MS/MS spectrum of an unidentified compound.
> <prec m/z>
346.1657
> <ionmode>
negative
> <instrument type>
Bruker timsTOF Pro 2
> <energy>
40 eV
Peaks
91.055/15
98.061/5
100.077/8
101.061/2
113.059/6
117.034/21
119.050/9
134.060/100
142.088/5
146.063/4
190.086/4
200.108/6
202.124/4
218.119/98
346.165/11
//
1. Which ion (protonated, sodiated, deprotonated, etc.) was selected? [M-H]-
2. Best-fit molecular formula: C19H25NO5
3. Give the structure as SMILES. O=C(O)c1cccc(CC(=O)N2CCC(OCC3CCCO3)CC2)c1
4. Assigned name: 3-(2-oxo-2-{4-[(oxolan-2-yl)methoxy]piperidin-1-yl}ethyl)benzoic acid
